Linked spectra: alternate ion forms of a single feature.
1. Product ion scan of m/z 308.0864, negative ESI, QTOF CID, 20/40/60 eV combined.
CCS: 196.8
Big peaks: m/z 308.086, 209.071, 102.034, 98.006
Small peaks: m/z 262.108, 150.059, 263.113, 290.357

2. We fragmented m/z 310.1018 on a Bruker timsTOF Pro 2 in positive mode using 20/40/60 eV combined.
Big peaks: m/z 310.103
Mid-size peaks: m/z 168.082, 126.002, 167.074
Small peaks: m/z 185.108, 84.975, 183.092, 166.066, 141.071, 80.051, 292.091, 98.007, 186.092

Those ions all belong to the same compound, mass 309.0937 from 308.0864 as [M-H]-, 309.0945 from 310.1018 as [M+H]+.
FORMULA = C17H15N3OS
FRAGMENTS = from the [M+H]+ precursor, 185.108 C12H13N2+, 183.092 C12H11N2+, 168.082 C12H10N+, 167.074 C12H9N+, 126.002 C5H4NOS+
SMILES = Cc1nscc1C(=O)NC(c1ccccc1)c1cccnc1
NAME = 3-methyl-N-[phenyl(pyridin-3-yl)methyl]-1,2-thiazole-4-carboxamide
